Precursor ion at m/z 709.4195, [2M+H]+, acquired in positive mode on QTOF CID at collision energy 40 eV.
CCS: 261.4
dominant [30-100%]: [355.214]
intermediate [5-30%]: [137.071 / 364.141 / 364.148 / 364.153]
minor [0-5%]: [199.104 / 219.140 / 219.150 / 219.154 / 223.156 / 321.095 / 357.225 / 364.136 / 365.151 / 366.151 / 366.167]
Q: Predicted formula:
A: C20H26N4O2
Q: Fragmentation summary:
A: 355.214 C20H27N4O2+; 137.071 C7H9N2O+
Q: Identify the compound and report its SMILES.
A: CC(C)c1[nH]ncc1C(=O)NC1CCN(C(=O)CCc2ccccc2)C1
